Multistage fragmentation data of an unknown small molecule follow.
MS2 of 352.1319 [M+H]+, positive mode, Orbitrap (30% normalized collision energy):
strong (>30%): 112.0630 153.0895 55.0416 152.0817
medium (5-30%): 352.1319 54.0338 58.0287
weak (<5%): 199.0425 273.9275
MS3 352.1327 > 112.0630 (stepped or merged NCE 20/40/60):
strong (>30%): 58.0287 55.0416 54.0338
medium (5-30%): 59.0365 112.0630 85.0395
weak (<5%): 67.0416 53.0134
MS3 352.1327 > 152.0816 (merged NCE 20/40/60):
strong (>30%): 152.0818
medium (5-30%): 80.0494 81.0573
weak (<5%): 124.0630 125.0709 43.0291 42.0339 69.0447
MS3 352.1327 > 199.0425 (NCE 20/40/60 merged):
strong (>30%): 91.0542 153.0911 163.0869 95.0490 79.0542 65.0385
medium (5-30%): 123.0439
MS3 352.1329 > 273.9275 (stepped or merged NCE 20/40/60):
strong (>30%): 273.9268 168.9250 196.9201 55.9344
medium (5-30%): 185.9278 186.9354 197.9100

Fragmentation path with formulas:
C16H22N3O4S+ -(C11H14NO3S)-> C5H8N2O+
C16H22N3O4S+ -(C9H12O3S)-> C7H10N3O+
C16H22N3O4S+ -(C7H11N3O)-> C9H11O3S+
FORMULA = C16H21N3O4S
SMILES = CCOc1ccc(S(=O)(=O)N2CCOc3c2c(C)nn3C)cc1C
